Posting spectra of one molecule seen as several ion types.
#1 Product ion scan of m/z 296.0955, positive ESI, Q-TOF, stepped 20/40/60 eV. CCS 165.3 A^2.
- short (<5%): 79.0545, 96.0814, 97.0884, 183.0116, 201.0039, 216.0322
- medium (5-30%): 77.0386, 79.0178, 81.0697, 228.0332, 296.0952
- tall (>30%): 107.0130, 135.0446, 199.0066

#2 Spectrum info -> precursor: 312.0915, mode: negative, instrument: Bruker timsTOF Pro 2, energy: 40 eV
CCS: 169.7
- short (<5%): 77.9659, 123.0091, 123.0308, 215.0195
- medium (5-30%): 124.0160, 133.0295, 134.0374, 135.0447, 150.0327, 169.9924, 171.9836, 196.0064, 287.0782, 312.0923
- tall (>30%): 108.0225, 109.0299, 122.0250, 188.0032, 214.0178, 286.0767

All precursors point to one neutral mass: 313.0988 from 296.0955 as [M+H-H2O]+; 313.0988 from 312.0915 as [M-H]-.
Formula	C14H19NO5S
Fragments	from the [M+H-H2O]+ precursor, 228.0332 C9H10NO4S+, 199.0066 C8H7O4S+, 135.0446 C8H7O2+, 107.0130 C6H3O2+, 81.0697 C6H9+
Smiles	O=S(=O)(NCC1CCCC1O)c1cccc2c1OCCO2
